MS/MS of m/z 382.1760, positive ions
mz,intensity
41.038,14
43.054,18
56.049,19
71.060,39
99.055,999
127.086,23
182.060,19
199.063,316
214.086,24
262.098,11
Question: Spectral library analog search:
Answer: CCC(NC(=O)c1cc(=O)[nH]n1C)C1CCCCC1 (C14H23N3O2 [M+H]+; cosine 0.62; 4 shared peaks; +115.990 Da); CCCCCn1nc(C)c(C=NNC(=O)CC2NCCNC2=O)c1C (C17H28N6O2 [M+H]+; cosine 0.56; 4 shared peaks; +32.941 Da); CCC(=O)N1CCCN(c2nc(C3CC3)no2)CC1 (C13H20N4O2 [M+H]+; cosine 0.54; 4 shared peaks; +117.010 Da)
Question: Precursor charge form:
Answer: [M+H]+
Question: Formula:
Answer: C21H23N3O4
Question: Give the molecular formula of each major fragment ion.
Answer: 199.063 C12H9NO2+, 99.055 C4H7N2O+, 71.060 C3H7N2+
Question: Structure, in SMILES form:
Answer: COc1cc2c(cc1NC(=O)CC(C)=NNC(=O)C(C)C)oc1ccccc12
Question: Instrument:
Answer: Orbitrap ID-X
Question: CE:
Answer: NCE 60%
